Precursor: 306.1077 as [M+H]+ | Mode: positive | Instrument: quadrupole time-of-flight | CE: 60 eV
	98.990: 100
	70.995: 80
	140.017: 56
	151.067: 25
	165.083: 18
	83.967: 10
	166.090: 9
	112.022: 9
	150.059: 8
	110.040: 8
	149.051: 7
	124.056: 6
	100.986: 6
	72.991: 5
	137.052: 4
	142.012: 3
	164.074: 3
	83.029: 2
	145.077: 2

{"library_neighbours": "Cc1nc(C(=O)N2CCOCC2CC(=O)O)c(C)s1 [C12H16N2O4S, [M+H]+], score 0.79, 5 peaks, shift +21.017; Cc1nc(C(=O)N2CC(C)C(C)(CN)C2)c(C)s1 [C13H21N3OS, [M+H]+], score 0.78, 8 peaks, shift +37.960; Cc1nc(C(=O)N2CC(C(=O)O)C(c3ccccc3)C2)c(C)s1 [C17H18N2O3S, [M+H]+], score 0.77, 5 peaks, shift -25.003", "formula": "C15H16FN3OS", "fragments": "166.090 C9H11FN2+; 165.083 C9H10FN2+; 151.067 C8H8FN2+; 150.059 C8H7FN2+; 149.051 C8H6FN2+; 140.017 C6H6NOS+; 112.022 C5H6NS+; 110.040 C6H5FN+", "rdbe": "9", "smiles": "Cc1nc(C(=O)N2CCN(C)c3ccc(F)cc32)c(C)s1", "name": "4-(2,5-dimethyl-1,3-thiazole-4-carbonyl)-6-fluoro-1-methyl-1,2,3,4-tetrahydroquinoxaline"}
